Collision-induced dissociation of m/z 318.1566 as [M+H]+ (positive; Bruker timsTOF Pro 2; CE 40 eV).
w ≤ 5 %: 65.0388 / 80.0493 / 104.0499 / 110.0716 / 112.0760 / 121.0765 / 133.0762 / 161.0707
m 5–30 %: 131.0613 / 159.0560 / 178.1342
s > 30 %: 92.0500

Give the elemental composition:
C15H19N5O3
Candidate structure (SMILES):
CC1CN(C(=O)c2cn(Cc3ccccn3)nn2)CC(CO)O1
